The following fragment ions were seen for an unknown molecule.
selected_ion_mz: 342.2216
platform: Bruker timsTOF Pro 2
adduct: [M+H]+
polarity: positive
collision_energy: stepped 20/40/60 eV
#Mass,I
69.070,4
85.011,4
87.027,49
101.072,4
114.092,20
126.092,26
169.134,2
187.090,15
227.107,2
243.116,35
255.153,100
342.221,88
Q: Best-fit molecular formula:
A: C17H31N3O2S
Q: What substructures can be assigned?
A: tertiary amine; urea; thioether; morpholine
Q: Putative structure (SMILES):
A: CN(C(=O)N(CCN1CCOCC1)C1CCSC1)C1CCCC1
